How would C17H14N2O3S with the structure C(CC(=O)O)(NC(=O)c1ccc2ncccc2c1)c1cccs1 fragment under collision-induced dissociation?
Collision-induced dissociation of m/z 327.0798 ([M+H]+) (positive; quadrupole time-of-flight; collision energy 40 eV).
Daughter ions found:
113.006 (2), 128.050 (2, C9H6N+), 129.058 (17, C9H7N+), 130.065 (12, C9H8N+), 155.062 (3, C10H7N2+), 158.061 (2, C10H8NO+), 173.072 (100, C10H9N2O+), 199.087 (7, C12H11N2O+), 267.059 (14, C15H11N2OS+), 327.080 (3, C17H15N2O3S+)
CCS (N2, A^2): 182.0
